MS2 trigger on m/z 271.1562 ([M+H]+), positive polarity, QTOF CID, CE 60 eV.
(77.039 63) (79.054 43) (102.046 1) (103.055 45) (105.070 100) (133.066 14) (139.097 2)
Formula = C15H18N4O
Fragments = 105.070 C8H9+, 103.055 C8H7+, 77.039 C6H5+
Diagnostic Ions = 77.039 = phenyl
Groups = amide; benzene ring
Smiles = Cc1ccc(C(=O)Nc2nnc3n2CCCC3)c(C)c1
Name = 2,4-dimethyl-N-{5H,6H,7H,8H-[1,2,4]triazolo[4,3-a]pyridin-3-yl}benzamide
